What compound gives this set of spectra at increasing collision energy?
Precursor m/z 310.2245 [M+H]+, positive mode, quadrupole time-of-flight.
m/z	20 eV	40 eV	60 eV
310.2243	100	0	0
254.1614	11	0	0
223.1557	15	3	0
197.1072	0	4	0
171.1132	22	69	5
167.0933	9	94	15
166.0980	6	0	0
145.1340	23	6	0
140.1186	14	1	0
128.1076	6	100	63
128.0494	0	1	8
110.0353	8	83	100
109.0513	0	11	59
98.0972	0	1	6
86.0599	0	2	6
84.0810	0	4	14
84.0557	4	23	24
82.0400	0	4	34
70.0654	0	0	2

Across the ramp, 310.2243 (C15H28N5O2+) is the base peak at the low end and 110.0353 (C4H4N3O+) at the high end.
- Which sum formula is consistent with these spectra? C15H27N5O2
- Give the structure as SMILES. CC(CN1CCOCC1)NC(=O)Nc1ccnn1C(C)(C)C
- Compound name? 3-(1-tert-butyl-1H-pyrazol-5-yl)-1-[1-(morpholin-4-yl)propan-2-yl]urea
